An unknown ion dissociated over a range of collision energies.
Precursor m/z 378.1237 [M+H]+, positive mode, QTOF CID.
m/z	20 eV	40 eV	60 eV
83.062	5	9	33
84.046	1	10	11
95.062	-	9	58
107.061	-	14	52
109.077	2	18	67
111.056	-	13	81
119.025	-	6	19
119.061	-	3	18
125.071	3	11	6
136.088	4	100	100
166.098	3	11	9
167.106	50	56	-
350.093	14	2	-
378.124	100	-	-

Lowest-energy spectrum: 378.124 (C16H20N5O4S+) on top. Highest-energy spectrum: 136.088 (C7H10N3+) on top.
FRAGMENTS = 350.093 C14H16N5O4S+; 166.098 C8H12N3O+; 136.088 C7H10N3+; 125.071 C6H9N2O+; 119.061 C7H7N2+; 119.025 C6H3N2O+; 111.056 C5H7N2O+; 109.077 C6H9N2+
FORMULA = C16H19N5O4S
SMILES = CCc1noc2ncc(S(=O)(=O)N3CCOC(c4cnn(C)c4)C3)cc12
